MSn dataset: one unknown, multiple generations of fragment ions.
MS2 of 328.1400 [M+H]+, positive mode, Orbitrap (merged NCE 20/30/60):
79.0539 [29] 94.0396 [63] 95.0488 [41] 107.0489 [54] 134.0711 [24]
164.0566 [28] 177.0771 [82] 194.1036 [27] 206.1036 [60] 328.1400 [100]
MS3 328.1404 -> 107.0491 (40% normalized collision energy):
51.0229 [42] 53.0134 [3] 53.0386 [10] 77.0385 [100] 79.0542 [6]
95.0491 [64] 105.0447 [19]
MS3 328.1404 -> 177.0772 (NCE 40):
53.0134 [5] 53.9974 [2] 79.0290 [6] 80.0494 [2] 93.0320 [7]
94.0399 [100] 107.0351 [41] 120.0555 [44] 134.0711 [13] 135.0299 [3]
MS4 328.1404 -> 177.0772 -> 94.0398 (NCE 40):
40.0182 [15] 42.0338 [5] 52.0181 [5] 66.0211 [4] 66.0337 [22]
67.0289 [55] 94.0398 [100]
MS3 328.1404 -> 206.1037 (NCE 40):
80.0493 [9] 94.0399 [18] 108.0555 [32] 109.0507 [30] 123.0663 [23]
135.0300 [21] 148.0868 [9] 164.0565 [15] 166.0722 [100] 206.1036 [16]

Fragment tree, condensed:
C16H18N5O3+ -(C9H11N5O2)-> C7H7O+
C16H18N5O3+ -(C8H9NO2)-> C8H9N4O+
C16H18N5O3+ -(C7H6O2)-> C9H12N5O+
Formula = C16H17N5O3
Smiles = CC(C)n1nccc1-c1nnc(NC(=O)COc2ccccc2)o1
